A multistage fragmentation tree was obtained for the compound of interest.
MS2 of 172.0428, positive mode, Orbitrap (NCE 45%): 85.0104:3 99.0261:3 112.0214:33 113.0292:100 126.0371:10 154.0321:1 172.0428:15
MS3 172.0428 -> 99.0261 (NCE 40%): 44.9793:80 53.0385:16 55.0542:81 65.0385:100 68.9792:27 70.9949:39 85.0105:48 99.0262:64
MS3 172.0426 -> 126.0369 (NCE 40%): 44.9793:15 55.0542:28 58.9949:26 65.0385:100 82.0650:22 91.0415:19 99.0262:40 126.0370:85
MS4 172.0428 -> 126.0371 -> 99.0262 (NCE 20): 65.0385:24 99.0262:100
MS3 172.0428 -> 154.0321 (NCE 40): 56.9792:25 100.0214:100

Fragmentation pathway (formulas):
C7H10NO2S+ -(CH2O2)-> C6H8NS+ -(CHN)-> C5H7S+
C7H10NO2S+ -(H2O)-> C7H8NOS+
ADDUCT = [M+H]+
FORMULA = C7H9NO2S
SMILES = Cc1ncsc1CCC(=O)O
